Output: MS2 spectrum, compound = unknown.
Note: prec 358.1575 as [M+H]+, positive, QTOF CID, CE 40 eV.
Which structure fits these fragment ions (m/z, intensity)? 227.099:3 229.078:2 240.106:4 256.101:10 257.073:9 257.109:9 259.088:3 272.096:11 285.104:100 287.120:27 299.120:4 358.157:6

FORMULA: C19H20FN3O3
SMILES: CCn1c(-c2ccc(OCC(=O)NC)c(OC)c2)nc2cc(F)ccc21
